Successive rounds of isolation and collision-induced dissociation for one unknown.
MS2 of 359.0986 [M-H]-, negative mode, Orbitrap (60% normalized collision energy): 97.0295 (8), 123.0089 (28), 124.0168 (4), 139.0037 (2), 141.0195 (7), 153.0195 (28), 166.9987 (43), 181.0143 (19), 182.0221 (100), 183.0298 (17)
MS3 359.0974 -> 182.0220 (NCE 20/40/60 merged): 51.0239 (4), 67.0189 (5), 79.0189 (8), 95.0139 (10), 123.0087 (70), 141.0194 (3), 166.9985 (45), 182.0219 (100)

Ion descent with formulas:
C15H19O10- -(C7H13O5)-> C8H6O5-
Question: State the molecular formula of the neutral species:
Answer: C15H20O10
Question: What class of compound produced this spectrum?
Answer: Phenylpropanoids and polyketides > Tannins > Hydrolyzable tannins
Question: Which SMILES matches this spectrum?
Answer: C1(O)C(CO)OC(OC(=O)c2cc(O)c(OC)c(OC)c2)C(O)C1O
Question: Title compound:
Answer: [3,4,5-trihydroxy-6-(hydroxymethyl)oxan-2-yl] 3-hydroxy-4,5-dimethoxybenzoate
